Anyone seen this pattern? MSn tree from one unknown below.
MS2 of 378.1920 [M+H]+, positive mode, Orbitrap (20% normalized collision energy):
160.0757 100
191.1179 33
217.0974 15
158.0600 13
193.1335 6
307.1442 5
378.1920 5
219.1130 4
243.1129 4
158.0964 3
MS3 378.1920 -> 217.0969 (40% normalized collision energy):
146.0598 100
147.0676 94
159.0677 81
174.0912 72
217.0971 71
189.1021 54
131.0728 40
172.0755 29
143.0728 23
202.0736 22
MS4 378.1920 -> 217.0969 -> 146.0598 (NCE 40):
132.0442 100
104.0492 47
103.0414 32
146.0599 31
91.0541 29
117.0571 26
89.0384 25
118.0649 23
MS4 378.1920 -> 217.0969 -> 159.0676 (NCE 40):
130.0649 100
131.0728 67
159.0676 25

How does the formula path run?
C21H24N5O2+ -(C9H11N3)-> C12H13N2O2+ -(C3H5NO)-> C9H8NO+
C21H24N5O2+ -(C9H11N3)-> C12H13N2O2+ -(C2H4NO)-> C10H9NO+
formula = C21H23N5O2
smiles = C1CN(c2cccc(OC)c2)CCN1C(=O)c1cn(-c2ccc(C)cc2)nn1
name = 1-(3-methoxyphenyl)-4-[1-(4-methylphenyl)-1H-1,2,3-triazole-4-carbonyl]piperazine
